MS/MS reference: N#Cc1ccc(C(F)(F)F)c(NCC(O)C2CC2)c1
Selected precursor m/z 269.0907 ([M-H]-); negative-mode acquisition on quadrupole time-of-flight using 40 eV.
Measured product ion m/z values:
> 30 % | 150.016 [C8H2F2N-] 159.037 [C9H4FN2-] 170.022 [C8H3F3N-]
5–30 % | 130.010 [C8HFN-] 139.030 [C9H3N2-] 185.033 [C8H4F3N2-]
CCS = 154.7
